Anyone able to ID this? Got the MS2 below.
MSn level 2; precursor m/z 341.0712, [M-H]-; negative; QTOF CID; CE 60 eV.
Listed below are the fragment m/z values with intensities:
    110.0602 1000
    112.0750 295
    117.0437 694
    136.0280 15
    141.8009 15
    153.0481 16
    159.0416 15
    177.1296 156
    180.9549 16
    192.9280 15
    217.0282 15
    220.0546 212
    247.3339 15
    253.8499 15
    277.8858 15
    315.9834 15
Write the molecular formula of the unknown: C15H16ClFN2O4. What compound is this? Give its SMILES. CNC(=O)C1CCC(C(=O)O)N(C(=O)c2cc(F)cc(Cl)c2)C1.
